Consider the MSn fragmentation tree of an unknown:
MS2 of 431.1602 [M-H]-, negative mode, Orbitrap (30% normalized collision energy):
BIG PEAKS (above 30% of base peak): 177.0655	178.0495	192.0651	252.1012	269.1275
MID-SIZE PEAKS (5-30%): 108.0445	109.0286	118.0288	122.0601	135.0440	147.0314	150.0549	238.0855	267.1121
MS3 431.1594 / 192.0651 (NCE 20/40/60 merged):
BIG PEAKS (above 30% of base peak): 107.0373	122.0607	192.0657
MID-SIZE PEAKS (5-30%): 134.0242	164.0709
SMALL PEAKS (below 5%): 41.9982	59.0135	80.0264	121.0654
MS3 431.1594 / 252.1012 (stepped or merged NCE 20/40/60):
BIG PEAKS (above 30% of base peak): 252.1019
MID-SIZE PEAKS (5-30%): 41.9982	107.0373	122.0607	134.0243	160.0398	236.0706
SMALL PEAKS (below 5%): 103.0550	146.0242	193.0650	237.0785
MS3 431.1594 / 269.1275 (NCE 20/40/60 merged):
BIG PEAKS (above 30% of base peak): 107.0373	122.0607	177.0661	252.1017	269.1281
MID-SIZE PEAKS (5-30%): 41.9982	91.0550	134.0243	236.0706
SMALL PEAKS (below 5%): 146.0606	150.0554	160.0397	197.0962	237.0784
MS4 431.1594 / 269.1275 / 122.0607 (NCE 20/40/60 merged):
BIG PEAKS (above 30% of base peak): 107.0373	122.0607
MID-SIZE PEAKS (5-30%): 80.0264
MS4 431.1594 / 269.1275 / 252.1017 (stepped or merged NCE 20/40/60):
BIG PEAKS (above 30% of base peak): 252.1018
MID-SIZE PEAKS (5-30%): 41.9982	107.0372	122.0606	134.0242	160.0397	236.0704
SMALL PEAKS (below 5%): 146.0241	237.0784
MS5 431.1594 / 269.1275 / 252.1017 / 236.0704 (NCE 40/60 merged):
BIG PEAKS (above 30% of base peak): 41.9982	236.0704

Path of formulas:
C25H23N2O5-, minus C15H13NO2 gives C10H10NO3-
C25H23N2O5-, minus C9H9NO3 gives C16H14NO2-
- What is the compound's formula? C25H24N2O5
- Structure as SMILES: COc1cccc(NC(=O)C(Cc2ccccc2)NC(=O)C2COc3ccccc3O2)c1
- Identify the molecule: EiM08-08788
